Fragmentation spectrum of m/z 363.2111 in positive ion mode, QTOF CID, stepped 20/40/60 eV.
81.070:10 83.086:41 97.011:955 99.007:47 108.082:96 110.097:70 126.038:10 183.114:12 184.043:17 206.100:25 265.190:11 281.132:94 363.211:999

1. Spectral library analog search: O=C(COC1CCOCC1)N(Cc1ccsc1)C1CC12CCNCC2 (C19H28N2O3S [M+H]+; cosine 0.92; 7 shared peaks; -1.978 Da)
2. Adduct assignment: [M+H]+
3. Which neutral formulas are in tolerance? C20H30N2O2S (+2.8 ppm), C17H26N6O3 (-7.8 ppm), C19H29F3O3 (-8.4 ppm); 42 CHNOPSFCl formulas within 10 ppm
4. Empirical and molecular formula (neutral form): C20H30N2O2S
5. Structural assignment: O=C(COC1CCCCC1)N(Cc1ccsc1)C1CC12CCNCC2
6. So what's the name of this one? N-{6-azaspiro[2.5]octan-1-yl}-2-(cyclohexyloxy)-N-[(thiophen-3-yl)methyl]acetamide
